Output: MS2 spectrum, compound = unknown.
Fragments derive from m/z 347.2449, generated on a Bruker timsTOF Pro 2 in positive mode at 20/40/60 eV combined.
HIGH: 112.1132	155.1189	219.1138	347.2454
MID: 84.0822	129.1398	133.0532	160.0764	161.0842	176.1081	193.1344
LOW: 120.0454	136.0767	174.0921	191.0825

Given [M+H]+, one obtains M = 347.2449 - 1.0073 = 346.2376 Da.
formula_candidates=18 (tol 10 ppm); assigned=C19H30N4O2; error=+2.2 ppm; rdbe=7
Taking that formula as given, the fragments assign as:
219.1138 C12H15N2O2+, loss of C7H16N2
193.1344 C11H17N2O+, loss of C8H14N2O
176.1081 C11H14NO+, loss of C8H17N3O
155.1189 C8H15N2O+, loss of C11H16N2O
112.1132 C7H14N+, loss of C12H17N3O2
Note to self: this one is CCN1CCCC(NC(=O)NC2CCN(c3ccccc3OC)C2)C1, C19H30N4O2.
